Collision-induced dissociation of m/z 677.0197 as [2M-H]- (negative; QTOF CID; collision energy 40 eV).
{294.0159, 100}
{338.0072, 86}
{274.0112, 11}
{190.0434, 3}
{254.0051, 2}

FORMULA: C12H12ClF2NO4S
PRECURSOR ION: C24H23Cl2F4N2O8S2-
RDBE: 6
SMILES: O=C(O)c1ccc(S(=O)(=O)NC2CCCC2(F)F)c(Cl)c1
